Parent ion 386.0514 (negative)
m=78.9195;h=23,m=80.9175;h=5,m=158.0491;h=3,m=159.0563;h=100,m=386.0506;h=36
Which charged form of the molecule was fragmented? [M-H]-
Exact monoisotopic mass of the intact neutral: 387.0582
Which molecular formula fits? C18H18BrN3O2
Diagnostic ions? 78.9195 = bromide
Total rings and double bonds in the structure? 11
Structural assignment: CC(NC(=O)CCc1ccccc1Br)c1ccc2[nH]c(=O)[nH]c2c1
Instrument: Bruker timsTOF Pro 2
Collision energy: 20/40/60 eV combined
Collision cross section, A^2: 181.5
